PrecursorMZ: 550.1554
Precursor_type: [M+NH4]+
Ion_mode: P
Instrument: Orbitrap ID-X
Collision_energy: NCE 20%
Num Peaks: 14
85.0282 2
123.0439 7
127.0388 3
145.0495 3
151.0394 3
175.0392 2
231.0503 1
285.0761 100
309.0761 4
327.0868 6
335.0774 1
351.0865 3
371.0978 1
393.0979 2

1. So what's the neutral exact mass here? 532.1217
2. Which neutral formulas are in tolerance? C25H24O13 (-0.2 ppm), C29H18FN6O2P (+0.5 ppm), C20H18F6N8OS (-2.4 ppm), C20H24ClF2N6O5P (+2.5 ppm); 329 CHNOPSFCl formulas within 5 ppm
3. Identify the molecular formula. C25H24O13
4. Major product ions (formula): 327.0868 C18H15O6+, 309.0761 C18H13O5+, 285.0761 C16H13O5+, 127.0388 C6H7O3+, 123.0439 C7H7O2+
5. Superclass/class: Isoflavonoids / Furanoisoflavonoids
6. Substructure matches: carboxylic acid, ester, alcohol, glycoside, benzene ring
7. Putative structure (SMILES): O=C(O)CC(=O)OCC1OC(Oc2ccc3c(c2)OCC2c4cc5c(cc4OC32)OCO5)C(O)C(O)C1O
8. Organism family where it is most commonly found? Fabaceae
